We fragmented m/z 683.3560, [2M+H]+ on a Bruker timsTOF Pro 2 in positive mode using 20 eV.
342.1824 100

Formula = C19H23N3O3
Fragments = 342.1824 C19H24N3O3+
